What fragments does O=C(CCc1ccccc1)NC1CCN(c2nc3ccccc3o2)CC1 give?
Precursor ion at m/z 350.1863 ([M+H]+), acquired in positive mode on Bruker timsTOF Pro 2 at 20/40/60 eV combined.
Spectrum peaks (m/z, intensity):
350.1875 / 100 C21H24N3O2+, 218.1295 / 16 C12H16N3O+, 201.1029 / 35 C12H13N2O+, 173.0714 / 14 C10H9N2O+, 147.0559 / 56 C8H7N2O+, 135.0557 / 2 C7H7N2O+, 105.0702 / 36 C8H9+, 103.0547 / 3 C8H7+, 91.0546 / 18 C7H7+, 79.0545 / 4 C6H7+, 77.0389 / 5 C6H5+
Collision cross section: 177.1
